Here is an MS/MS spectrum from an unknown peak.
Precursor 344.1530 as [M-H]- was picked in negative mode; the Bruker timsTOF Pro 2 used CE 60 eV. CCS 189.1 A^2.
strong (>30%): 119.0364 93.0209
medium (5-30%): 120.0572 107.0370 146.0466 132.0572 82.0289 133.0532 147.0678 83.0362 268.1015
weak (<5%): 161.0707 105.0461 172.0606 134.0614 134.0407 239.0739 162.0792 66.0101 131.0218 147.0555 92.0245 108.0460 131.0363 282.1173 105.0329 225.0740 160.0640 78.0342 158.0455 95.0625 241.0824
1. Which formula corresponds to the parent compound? C17H20FN5O2
2. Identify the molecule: 2-({4-[({5,6-dimethyl-[1,2,4]triazolo[1,5-a]pyrimidin-7-yl}amino)methyl]-2-fluorophenyl}methoxy)ethan-1-ol
3. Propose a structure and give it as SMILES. c1(COCCO)ccc(CNc2c(C)c(C)nc3ncnn23)cc1F
